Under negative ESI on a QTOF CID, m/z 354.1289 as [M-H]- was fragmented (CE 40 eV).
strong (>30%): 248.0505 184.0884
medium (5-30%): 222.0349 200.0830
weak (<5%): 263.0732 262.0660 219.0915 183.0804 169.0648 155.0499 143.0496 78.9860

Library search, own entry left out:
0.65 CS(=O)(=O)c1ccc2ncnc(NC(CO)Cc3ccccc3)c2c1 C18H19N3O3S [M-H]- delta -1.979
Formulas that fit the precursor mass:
C19H21N3O2S (+2.1 ppm), C18H23ClFNO3 (+3.2 ppm), C12H21F3N5O2P (-6.5 ppm), C12H23F5NO3P (+7.3 ppm); 71 CHNOPSFCl formulas within 10 ppm
Elemental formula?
C19H21N3O2S
Main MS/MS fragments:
263.0732 C12H13N3O2S-; 262.0660 C12H12N3O2S-; 184.0884 C11H10N3-; 78.9860 CH3O2S-
What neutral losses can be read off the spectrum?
C7H8 (toluene) to 262.0660
Structure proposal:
C(CC)(Cc1ccccc1)Nc1ncnc2ccc(S(C)(=O)=O)cc12
